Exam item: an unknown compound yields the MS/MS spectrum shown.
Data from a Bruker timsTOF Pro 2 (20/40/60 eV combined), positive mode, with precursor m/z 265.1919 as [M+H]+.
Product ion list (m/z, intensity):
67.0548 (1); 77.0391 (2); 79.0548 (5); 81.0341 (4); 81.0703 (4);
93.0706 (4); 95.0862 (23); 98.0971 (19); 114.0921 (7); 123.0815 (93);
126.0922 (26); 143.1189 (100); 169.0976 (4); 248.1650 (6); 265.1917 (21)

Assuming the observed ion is [M+H]+, M is 265.1919 - 1.0073 = 264.1846 Da.
My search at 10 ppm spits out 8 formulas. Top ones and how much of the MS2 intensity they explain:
C12H25FN2O3 -1.1 ppm, 42%
C15H24N2O2 +3.2 ppm, 100%
C8H21FN8O +9.0 ppm, 64%
C12H28N2O2S -9.6 ppm, 42%
Going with C15H24N2O2 here - most fragments fit it, +3.2 ppm off, RDBE 5.
Fragment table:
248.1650 C15H22NO2+, loss of ammonia (H3N)
143.1189 C7H15N2O+, loss of C8H10O
126.0922 C7H12NO+, loss of C8H13NO
123.0815 C8H11O+, loss of C7H14N2O
114.0921 C6H12NO+, loss of C9H13NO
98.0971 C6H12N+, loss of C9H13NO2
95.0862 C7H11+, loss of C8H14N2O2
81.0703 C6H9+, loss of C9H16N2O2
79.0548 C6H7+, loss of C9H18N2O2
Matched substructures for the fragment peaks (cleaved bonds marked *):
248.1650 *C(=O)C1CCC(C)N(C(=O)C=C2CCCCC2)C1
143.1189 *N1CC(C(N)=O)CCC1C
123.0815 *C(=O)C=C1CCCCC1
114.0921 *C(C)CCC(*)C(N)=O
Everything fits CC1CCC(C(N)=O)CN1C(=O)C=C1CCCCC1, a C15H24N2O2 molecule.
